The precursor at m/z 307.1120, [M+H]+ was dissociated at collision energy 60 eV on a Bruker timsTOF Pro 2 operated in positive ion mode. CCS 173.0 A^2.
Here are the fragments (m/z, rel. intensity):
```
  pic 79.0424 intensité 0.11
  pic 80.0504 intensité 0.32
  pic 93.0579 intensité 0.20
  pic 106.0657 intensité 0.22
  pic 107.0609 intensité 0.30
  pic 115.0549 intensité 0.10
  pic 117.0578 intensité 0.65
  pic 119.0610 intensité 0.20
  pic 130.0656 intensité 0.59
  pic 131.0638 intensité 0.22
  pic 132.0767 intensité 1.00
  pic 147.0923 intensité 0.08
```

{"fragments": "130.0656 C9H8N+, 117.0578 C8H7N+, 80.0504 C5H6N+", "formula": "C15H18N2O3S", "groups": "sulfonamide; pyridine; furan", "smiles": "c1ncccc1C(NS(=O)(=O)c1cc(C)oc1C)C1CC1"}
